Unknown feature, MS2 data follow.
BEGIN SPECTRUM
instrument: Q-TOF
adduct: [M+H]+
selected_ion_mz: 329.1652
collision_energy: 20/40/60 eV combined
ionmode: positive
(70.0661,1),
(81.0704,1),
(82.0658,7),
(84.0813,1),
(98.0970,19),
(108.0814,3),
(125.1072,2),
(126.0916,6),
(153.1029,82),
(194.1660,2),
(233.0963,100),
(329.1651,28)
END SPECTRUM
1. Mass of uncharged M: 328.1569
2. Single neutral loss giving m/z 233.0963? C5H8N2
3. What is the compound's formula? C14H24N4O3S
4. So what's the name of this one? N-(2-{2-[(3,5-dimethyl-1H-pyrazol-1-yl)methyl]piperidin-1-yl}-2-oxoethyl)methanesulfonamide
5. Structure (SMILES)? Cc1cc(C)n(CC2CCCCN2C(=O)CNS(C)(=O)=O)n1
